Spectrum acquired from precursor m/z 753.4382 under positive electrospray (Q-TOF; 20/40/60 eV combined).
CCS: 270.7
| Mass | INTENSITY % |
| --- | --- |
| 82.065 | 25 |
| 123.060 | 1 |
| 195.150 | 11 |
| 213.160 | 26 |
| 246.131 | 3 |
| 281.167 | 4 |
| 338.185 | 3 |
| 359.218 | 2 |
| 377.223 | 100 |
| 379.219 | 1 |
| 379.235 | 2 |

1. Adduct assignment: [2M+H]+
2. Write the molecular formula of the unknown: C21H29FN2O3
3. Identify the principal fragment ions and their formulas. 213.160 C11H21N2O2+; 82.065 C5H8N+
4. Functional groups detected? amide, alcohol, benzene ring, pyrrolidine, aryl fluoride
5. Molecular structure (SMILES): N1(C(=O)CC(C)c2cccc(F)c2)CCC(O)(CNC(=O)CC2(C)CC2)C1
